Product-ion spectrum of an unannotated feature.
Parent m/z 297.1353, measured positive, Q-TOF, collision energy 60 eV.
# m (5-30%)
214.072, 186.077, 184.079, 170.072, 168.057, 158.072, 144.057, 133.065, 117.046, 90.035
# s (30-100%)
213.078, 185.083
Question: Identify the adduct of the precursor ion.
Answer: [M+H]+
Question: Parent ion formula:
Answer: C16H17N4O2+
Question: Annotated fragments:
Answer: 213.078 C11H9N4O+, 185.083 C10H9N4+, 170.072 C10H8N3+, 168.057 C10H6N3+, 158.072 C9H8N3+, 144.057 C8H6N3+, 117.046 C7H5N2+, 90.035 C6H4N+
Question: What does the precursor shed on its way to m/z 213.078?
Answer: C5H8O
Question: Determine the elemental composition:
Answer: C16H16N4O2
Question: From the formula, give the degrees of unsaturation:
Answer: 11
Question: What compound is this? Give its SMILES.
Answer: CC(=O)Nc1ccc(-c2noc(C3(C#N)CCCC3)n2)cc1
